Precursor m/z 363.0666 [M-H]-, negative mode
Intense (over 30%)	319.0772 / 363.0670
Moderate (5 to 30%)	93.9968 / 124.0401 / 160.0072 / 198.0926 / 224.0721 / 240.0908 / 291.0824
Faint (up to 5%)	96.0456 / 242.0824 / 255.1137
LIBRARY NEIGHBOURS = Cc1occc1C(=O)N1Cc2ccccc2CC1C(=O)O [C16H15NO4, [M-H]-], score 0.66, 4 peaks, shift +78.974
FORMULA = C16H16N2O6S
SMILES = CNS(=O)(=O)c1ccc(C(=O)N2Cc3ccccc3CC2C(=O)O)o1
INSTRUMENT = Bruker timsTOF Pro 2
COLLISION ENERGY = 20 eV
CCS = 176.8
